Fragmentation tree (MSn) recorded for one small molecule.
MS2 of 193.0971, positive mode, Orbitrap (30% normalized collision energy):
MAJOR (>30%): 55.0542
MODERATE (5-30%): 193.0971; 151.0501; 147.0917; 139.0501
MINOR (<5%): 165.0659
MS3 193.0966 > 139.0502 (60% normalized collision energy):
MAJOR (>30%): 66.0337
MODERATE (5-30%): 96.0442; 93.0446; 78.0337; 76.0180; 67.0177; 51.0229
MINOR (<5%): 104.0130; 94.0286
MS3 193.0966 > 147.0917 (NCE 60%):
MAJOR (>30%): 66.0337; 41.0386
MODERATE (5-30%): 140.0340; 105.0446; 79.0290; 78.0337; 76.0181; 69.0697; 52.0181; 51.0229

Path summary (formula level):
C10H13N2O2+ -(C4H6)-> C6H7N2O2+
C10H13N2O2+ -(CH2O2)-> C9H11N2+
Q: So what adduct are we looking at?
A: [M+H]+
Q: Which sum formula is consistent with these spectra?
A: C10H12N2O2
Q: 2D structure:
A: O=C(O)c1ccnc(NC2CCC2)c1
